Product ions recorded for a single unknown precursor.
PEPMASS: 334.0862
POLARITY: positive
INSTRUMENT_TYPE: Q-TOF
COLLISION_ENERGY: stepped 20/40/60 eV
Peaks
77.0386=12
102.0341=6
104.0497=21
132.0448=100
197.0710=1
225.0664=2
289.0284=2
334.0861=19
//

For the [M+H]+ case the neutral comes to 334.0862 - 1.0073 = 333.0789 Da.
formula_candidates=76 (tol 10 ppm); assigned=C15H15N3O4S; error=+1.8 ppm; rdbe=10
The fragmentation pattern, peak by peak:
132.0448 C8H6NO+, loss of C7H10N2O3S
104.0497 C7H6N+, loss of C8H10N2O4S
102.0341 C7H4N+, loss of C8H12N2O4S
77.0386 C6H5+, loss of C9H11N3O4S; phenyl
The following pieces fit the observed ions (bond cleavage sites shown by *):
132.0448 *Cc1nc2ccccc2o1
This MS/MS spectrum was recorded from CN(C)S(=O)(=O)c1ccc(=O)n(Cc2nc3ccccc3o2)c1, which has the formula C15H15N3O4S.
